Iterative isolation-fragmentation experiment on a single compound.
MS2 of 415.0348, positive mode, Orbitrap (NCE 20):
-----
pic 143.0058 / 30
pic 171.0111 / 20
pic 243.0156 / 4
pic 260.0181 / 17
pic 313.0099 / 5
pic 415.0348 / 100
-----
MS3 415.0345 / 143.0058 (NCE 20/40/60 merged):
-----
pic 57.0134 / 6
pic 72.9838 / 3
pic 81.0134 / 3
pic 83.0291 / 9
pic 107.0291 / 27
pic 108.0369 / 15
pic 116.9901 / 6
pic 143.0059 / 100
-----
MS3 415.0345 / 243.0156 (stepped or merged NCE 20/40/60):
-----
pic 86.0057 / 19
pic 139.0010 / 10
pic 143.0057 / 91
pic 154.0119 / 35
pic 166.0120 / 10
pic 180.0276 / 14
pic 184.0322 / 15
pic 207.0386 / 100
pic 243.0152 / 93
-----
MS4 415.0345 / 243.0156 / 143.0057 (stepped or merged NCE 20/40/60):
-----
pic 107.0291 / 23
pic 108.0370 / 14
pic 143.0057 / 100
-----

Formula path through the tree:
C17H17ClFN2O3S2+, minus C10H12N2O3S2 gives C7H5ClF+
C17H17ClFN2O3S2+, minus C7H8O3S gives C10H9ClFN2S+, minus C3H4N2S gives C7H5ClF+
Question: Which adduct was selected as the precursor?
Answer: [M+H]+
Question: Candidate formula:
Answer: C17H16ClFN2O3S2
Question: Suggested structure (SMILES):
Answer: COc1ccc(S(=O)(=O)N2CCN=C2SCc2c(F)cccc2Cl)cc1
